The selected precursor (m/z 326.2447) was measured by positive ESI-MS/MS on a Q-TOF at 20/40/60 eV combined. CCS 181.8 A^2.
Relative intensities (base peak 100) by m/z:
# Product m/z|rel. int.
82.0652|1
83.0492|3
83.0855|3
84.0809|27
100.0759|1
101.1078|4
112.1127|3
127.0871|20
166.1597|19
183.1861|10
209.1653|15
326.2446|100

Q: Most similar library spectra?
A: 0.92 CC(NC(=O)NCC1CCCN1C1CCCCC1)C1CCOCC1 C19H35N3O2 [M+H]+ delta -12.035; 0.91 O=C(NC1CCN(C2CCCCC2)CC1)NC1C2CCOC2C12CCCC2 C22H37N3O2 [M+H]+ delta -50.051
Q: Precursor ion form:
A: [M+H]+
Q: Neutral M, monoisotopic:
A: 325.2365
Q: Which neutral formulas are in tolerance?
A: C17H31N3O3 (+2.7 ppm), C17H31F4N (-5.7 ppm), C11H32N7O2P (+5.9 ppm), C17H34ClF2N (+8.1 ppm); 12 CHNOPSFCl formulas within 10 ppm
Q: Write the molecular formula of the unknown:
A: C17H31N3O3
Q: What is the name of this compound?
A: 1-[(1-cyclohexylpyrrolidin-2-yl)methyl]-3-[(3-hydroxyoxolan-3-yl)methyl]urea
Q: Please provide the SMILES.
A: O=C(NCC1CCCN1C1CCCCC1)NCC1(O)CCOC1
